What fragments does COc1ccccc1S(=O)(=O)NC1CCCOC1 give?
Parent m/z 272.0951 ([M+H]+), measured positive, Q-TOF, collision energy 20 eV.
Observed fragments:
over 30%	171.0117 [C7H7O3S+] / 85.0656 [C5H9O+]
5 to 30%	272.0972 [C12H18NO4S+] / 188.0383 [C7H10NO3S+] / 84.0816 [C5H10N+] / 79.0554 [C6H7+] / 77.0393 [C6H5+] / 67.0551 [C5H7+]
